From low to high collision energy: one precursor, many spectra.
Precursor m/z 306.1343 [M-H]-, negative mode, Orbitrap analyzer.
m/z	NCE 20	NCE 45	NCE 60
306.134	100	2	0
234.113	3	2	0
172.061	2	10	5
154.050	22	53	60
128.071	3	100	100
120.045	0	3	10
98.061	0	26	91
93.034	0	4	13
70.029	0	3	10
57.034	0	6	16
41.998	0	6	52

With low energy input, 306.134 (C16H20NO5-) is the prominent product ion; with high energy input, 128.071 (C6H10NO2-) is.
Q: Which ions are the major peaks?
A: 154.050 C7H8NO3-; 128.071 C6H10NO2-; 98.061 C5H8NO-; 93.034 C6H5O-; 57.034 C3H5O-; 41.998 CNO-
Q: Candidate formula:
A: C16H21NO5
Q: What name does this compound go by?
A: rac-(2R,3R,5R)-5-{[(2-ethoxyphenyl)methyl]carbamoyl}-3-methyloxolane-2-carboxylic acid
Q: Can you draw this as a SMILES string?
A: C1(C(=O)NCc2ccccc2OCC)CC(C)C(C(=O)O)O1
